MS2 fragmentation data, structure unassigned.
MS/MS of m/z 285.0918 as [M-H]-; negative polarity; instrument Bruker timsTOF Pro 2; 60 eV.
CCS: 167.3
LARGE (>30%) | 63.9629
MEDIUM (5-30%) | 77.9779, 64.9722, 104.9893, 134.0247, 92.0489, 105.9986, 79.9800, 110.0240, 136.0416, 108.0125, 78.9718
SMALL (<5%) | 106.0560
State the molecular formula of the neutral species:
C12H18N2O4S
Does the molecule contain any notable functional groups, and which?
amide; sulfonamide; piperidine; furan
Assigned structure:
CCS(=O)(=O)NC1CCN(C(=O)c2ccoc2)CC1
